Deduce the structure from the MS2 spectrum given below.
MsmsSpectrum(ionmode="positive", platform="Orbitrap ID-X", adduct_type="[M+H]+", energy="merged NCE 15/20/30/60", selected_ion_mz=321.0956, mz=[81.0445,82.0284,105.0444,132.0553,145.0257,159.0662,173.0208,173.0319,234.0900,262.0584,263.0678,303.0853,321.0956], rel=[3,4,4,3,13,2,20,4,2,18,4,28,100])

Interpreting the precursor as [M+H]+ gives M = 321.0956 - 1.0073, i.e. 320.0883 Da.
Mass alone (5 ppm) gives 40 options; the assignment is C15H11F3N4O, error -0.5 ppm, RDBE 11.
Taking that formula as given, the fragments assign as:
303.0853 C15H10F3N4+, loss of water (H2O)
173.0208 C8H4F3O+, loss of C7H8N4
145.0257 C7H4F3+, loss of C8H8N4O
Fragment-to-structure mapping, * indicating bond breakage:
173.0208 *C(=O)c1cccc(C(F)(F)F)c1
145.0257 *c1cccc(C(F)(F)F)c1
Which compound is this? N-{2-METHYL-[1,2,4]TRIAZOLO[1,5-A]PYRIDIN-8-YL}-3-(TRIFLUOROMETHYL)BENZAMIDE, C15H11F3N4O, SMILES c1c(C(=O)Nc2cccn3nc(C)nc23)cccc1C(F)(F)F.
